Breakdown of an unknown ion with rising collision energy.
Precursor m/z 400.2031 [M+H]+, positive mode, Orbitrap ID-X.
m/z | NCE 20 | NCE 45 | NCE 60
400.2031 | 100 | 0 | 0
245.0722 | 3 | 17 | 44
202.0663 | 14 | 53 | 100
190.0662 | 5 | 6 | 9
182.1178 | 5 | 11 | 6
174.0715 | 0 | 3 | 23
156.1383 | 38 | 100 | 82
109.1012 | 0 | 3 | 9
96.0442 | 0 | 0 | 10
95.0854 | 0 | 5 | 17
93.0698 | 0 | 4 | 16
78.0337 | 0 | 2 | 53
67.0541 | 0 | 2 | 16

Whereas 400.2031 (C22H27FN3O3+) is the most intense fragment under gentle conditions, 202.0663 (C12H9FNO+) prevails under harsh ones.
Which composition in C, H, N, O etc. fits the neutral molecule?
C22H26FN3O3
SMILES:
N(Cc1ccc(Oc2cccnc2)c(F)c1)C(=O)N1CCC(C2CCOCC2)C1
